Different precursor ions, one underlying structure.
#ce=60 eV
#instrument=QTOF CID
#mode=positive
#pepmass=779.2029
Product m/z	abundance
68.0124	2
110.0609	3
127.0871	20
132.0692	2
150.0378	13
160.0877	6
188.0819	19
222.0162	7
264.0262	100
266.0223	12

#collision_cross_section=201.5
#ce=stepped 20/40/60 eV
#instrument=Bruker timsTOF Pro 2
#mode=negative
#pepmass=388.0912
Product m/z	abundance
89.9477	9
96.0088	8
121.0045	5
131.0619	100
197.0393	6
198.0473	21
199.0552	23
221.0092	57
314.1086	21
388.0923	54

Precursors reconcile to 389.0978 from 779.2029 as [2M+H]+, 389.0985 from 388.0912 as [M-H]-.
Which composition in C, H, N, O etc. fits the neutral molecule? C17H19N5O2S2
Major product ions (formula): from the [M-H]- precursor, 197.0393 C8H9N2O2S-; 121.0045 C5HN2O2-; 96.0088 C4H2NO2-
Top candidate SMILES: Cc1ccccc1Nc1nnc(SCC(=O)Nc2cc(C(C)C)no2)s1
